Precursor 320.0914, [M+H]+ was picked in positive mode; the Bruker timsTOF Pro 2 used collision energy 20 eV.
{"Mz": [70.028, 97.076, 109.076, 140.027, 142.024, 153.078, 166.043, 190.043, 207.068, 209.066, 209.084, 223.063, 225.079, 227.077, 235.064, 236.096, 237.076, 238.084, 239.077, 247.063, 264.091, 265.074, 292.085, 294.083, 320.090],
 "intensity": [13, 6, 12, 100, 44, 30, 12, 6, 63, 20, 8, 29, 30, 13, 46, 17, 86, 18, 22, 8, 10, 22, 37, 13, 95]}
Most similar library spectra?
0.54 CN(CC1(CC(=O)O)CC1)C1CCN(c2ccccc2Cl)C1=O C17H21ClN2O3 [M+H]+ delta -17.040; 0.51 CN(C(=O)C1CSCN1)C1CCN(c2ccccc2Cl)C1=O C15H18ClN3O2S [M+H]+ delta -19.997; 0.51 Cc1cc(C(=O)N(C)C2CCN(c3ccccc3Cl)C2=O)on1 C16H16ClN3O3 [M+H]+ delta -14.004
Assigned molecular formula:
C14H14ClN5O2
Peak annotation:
237.076 C13H9N4O+; 207.068 C11H12ClN2+; 140.027 C7H7ClN+
Assigned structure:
C1(N(C)C(=O)c2c[nH]nn2)CCN(c2ccccc2Cl)C1=O
